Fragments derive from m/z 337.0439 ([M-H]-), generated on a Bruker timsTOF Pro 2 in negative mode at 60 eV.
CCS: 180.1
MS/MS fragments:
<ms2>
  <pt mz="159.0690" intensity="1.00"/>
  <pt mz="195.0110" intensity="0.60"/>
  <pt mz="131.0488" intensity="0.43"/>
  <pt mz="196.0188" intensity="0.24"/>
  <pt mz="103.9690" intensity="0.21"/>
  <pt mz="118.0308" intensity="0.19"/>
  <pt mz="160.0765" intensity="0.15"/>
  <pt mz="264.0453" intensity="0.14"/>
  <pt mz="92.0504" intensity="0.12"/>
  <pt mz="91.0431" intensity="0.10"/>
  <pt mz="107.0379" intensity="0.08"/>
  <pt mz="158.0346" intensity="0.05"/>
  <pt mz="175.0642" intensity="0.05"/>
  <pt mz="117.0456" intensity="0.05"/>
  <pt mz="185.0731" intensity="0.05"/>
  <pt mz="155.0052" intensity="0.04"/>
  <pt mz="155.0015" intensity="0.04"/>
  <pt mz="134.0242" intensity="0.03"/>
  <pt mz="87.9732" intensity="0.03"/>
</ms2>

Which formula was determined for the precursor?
C13H13N4O3S2-
Fragment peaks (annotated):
195.0110 C9H7O3S-, 160.0765 C10H10NO-, 131.0488 C9H7O-, 118.0308 C7H4NO-, 92.0504 C6H6N-, 91.0431 C6H5N-
Which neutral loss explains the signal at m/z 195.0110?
C4H6N4S
Identify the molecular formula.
C13H14N4O3S2
Contained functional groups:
amide; aniline nitrogen; sulfonamide; benzene ring
Identify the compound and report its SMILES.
Cc1nnc(NS(=O)(=O)c2ccc(NC(=O)C3CC3)cc2)s1
